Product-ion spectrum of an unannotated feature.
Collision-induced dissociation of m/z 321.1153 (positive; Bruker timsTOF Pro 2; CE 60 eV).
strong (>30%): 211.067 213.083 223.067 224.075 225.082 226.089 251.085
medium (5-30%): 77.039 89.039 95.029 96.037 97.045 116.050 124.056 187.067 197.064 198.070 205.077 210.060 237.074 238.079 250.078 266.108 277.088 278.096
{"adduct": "[M+H]+", "fragments": "226.089 C14H11FN2+, 225.082 C14H10FN2+, 224.075 C14H9FN2+, 223.067 C14H8FN2+, 211.067 C13H8FN2+", "formula": "C18H13FN4O", "groups": "benzene ring; imidazole; aryl fluoride", "smiles": "n1ccncc1Oc1ccc(-c2nc3c(F)cccc3n2C)cc1"}
